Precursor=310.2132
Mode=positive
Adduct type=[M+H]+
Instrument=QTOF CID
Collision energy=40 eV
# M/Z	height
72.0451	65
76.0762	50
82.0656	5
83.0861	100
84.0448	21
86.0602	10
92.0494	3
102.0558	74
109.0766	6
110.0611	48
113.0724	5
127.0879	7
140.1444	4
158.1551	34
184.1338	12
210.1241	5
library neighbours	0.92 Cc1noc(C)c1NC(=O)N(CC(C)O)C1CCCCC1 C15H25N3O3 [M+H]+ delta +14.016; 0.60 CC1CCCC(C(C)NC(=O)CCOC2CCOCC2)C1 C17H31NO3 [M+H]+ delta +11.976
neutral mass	309.2052
formula	C16H27N3O3
smiles	CCc1noc(C)c1NC(=O)N(CC(C)O)C1CCCCC1
